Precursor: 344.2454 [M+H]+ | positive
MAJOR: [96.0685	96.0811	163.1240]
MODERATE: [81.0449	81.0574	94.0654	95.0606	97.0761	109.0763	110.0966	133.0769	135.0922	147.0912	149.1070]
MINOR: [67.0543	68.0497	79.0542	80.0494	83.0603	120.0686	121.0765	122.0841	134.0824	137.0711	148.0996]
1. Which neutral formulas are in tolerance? C16H30FN5O2 (-0.7 ppm), C19H29N5O (+2.7 ppm), C16H33N5OS (-7.2 ppm); 10 CHNOPSFCl formulas within 10 ppm
2. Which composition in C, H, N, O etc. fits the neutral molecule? C19H29N5O
3. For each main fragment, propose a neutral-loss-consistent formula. 163.1240 C10H15N2+; 135.0922 C8H11N2+; 109.0763 C6H9N2+; 97.0761 C5H9N2+; 96.0811 C6H10N+; 96.0685 C5H8N2+; 95.0606 C5H7N2+; 94.0654 C6H8N+
4. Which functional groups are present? tertiary amine; piperidine; imidazole; pyrazole
5. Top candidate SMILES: Cn1ccnc1CC1CCN(CC2CCOC2c2ccnn2C)CC1
6. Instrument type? Bruker timsTOF Pro 2
7. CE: 60 eV
8. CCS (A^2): 177.1
